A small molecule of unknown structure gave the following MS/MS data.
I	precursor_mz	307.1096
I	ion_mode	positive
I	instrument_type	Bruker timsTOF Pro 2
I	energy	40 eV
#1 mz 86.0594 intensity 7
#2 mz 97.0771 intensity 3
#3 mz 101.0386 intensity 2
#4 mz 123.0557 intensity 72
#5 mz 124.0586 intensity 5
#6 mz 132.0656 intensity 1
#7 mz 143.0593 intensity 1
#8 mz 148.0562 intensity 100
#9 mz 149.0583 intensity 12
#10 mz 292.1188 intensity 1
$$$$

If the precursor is [M+H]+, then M = 307.1096 - 1.0073 = 306.1023 Da.
Accurate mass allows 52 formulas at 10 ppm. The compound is C15H15FN2O4 (+2.4 ppm, 9 rings plus double bonds).
Consistent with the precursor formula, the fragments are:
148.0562 C9H7FN+, loss of C6H9NO4
86.0594 C4H8NO+, loss of C11H8FNO3
Structural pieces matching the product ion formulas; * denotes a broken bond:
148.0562 *Cc1c[nH]c2cc(F)ccc12
86.0594 *NC1(*)CCOC1
Correct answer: C1OCCC1(NC(=O)Cc1c[nH]c2cc(F)ccc12)C(=O)O with formula C15H15FN2O4
